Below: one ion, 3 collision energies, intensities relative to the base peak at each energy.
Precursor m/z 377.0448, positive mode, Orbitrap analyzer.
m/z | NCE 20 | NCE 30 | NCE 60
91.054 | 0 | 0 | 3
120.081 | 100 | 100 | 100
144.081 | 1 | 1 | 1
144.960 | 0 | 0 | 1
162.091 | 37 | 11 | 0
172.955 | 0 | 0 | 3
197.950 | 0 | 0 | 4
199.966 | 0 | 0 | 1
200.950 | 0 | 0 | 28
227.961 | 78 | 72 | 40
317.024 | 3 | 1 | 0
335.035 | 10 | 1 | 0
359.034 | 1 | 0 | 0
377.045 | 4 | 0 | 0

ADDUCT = [M+H]+
FRAGMENTS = 227.961 C9H4Cl2NO2+; 200.950 C8H3Cl2O2+; 162.091 C10H12NO+; 120.081 C8H10N+
FORMULA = C18H14Cl2N2O3
SMILES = CC(=O)N(CN1C(=O)c2cc(Cl)c(Cl)cc2C1=O)c1ccccc1C
